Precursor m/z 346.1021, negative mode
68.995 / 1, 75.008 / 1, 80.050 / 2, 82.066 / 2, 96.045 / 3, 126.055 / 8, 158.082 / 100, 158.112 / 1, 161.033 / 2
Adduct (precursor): [M-H]-
So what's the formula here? C14H16F3N3O4
What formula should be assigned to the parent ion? C14H15F3N3O4-
Product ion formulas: 158.082 C7H12NO3-, 126.055 C6H8NO2-
Connectivity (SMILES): COCC1(C(=O)O)CCN(C(=O)Nc2ccc(C(F)(F)F)nc2)C1
Instrument: Orbitrap ID-X
Which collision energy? NCE 60%
